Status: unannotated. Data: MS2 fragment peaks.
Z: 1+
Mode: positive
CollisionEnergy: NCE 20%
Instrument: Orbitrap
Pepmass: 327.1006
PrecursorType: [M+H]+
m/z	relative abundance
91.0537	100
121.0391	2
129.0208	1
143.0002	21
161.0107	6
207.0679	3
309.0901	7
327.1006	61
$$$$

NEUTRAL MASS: 326.0934
PRECURSOR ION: C17H16ClN4O+
FRAGMENTS: 309.0901 C17H14ClN4+; 143.0002 C5H4ClN2O+; 91.0537 C7H7+
NEUTRAL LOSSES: H2O (water) to 309.0901
DIAGNOSTIC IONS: 91.0537 = benzyl/tropylium
FORMULA: C17H15ClN4O
RDBE: 12
GROUPS: amide, benzene ring, pyridine, pyrazole, aryl chloride
SMILES: Cn1cc(Cl)c(C(=O)N(Cc2ccccc2)c2ccccn2)n1
